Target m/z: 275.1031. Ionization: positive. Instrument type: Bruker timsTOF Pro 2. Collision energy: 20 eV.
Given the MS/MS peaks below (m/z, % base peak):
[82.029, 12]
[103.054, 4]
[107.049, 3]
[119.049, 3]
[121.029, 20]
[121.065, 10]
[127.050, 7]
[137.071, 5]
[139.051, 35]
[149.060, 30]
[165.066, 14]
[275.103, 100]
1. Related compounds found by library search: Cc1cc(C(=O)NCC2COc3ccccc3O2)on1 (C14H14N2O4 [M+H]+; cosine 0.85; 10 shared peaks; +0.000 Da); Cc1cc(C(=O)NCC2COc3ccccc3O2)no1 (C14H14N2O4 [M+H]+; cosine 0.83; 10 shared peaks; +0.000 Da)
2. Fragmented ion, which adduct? [M+H]+
3. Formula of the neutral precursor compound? C14H14N2O4
4. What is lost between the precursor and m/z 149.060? C5H6N2O2
5. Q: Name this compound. N-[(2,3-dihydro-1,4-benzodioxin-2-yl)methyl]-N-methyl-1,2-oxazole-3-carboxamide
6. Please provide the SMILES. CN(CC1COc2ccccc2O1)C(=O)c1ccon1
